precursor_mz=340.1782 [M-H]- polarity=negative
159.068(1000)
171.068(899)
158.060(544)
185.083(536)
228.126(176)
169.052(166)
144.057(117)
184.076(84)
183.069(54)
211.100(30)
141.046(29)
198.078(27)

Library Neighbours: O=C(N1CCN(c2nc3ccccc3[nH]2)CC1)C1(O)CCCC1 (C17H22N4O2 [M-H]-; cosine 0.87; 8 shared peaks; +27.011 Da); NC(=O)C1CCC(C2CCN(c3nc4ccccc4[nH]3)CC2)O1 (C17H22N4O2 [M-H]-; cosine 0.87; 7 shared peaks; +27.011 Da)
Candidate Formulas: C18H23N5O2 (+0.9 ppm), C13H26F3N5S (-1.8 ppm), C18H31NOS2 (+2.3 ppm), C15H24FN5O3 (-2.5 ppm), C14H29ClFN3O3 (-7.8 ppm); 32 CHNOPSFCl formulas within 10 ppm
Formula: C18H23N5O2
Fragments: 228.126 C12H14N5-; 185.083 C10H9N4-; 183.069 C10H7N4-; 171.068 C9H7N4-; 169.052 C9H5N4-; 159.068 C8H7N4-; 144.057 C8H6N3-
Smiles: O=C(C(O)C1CCC1)N1CCN(c2cc(-c3cccnc3)n[nH]2)CC1
Instrument: Bruker timsTOF Pro 2
Collision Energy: 60 eV
Ccs: 191.3
